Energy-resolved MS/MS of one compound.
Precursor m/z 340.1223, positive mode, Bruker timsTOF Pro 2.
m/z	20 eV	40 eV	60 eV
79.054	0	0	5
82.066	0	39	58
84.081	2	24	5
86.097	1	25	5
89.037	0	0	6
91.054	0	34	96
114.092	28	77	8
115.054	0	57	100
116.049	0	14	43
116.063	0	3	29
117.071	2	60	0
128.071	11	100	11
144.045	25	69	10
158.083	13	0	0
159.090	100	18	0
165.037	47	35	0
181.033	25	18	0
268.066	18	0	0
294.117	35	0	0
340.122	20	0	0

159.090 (C7H13NO3+) rules the low-energy spectrum, and 115.054 (C9H7+) rules the high-energy one.
1. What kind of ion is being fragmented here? [M+H]+
2. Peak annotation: 294.117 C15H20NO3S+, 268.066 C12H14NO4S+, 181.033 C9H9O2S+, 165.037 C9H9OS+, 159.090 C7H13NO3+, 158.083 C7H12NO3+, 128.071 C6H10NO2+, 117.071 C9H9+
3. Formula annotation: C16H21NO5S
4. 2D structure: c1cc(S(=O)(=O)N2CC(C)(C)OCC2C(=O)O)ccc1C1CC1
